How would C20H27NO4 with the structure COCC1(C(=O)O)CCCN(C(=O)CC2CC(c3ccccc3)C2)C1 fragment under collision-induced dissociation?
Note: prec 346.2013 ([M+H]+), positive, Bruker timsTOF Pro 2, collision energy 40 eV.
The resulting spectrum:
mz,intensity
81.0343,3
91.0547,59
94.0656,3
95.0496,3
96.0812,92
98.0970,3
105.0704,3
113.0603,3
117.0703,3
124.0761,100
127.0757,10
128.0626,3
128.1074,39
129.0702,4
142.0867,3
143.0860,6
145.1015,7
155.0860,5
156.1023,36
174.1129,35
CCS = 187.3
